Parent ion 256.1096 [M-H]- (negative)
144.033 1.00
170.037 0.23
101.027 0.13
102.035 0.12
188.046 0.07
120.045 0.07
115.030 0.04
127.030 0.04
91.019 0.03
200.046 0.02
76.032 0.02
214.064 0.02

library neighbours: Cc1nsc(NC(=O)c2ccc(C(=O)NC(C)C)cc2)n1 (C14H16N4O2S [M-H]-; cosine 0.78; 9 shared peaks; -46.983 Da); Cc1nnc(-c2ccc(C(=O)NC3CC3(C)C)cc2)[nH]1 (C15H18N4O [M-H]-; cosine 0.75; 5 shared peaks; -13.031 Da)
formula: C14H15N3O2
fragments: 188.046 C9H6N3O2-; 170.037 C9H4N3O-; 144.033 C8H4N2O-; 127.030 C8H3N2-; 120.045 C7H6NO-; 115.030 C7H3N2-; 102.035 C7H4N-; 101.027 C7H3N-
groups: amide, benzene ring
smiles: O=C(NC1CCCC1)c1ccc(-c2ncno2)cc1
name: N-cyclopentyl-4-(1,2,4-oxadiazol-5-yl)benzamide
instrument: Bruker timsTOF Pro 2
collision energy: 60 eV
ccs: 170.8
